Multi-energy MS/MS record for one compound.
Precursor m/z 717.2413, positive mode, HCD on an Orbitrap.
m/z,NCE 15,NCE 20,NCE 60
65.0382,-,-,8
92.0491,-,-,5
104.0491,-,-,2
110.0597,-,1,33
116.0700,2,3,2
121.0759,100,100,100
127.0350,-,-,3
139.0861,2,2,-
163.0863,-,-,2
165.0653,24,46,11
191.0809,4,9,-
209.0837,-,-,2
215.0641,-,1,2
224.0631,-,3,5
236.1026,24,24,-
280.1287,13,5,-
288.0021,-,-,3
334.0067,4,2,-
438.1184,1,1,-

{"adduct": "[M]+", "formula": "C35H35F2N8O5S+", "smiles": "CNCC(=O)OCc1cccnc1N(C)C(=O)OC(C)[n+]1cnn(CC(O)(c2cc(F)ccc2F)C(C)c2nc(-c3ccc(C#N)cc3)cs2)c1", "name": "Isavuconazonium"}
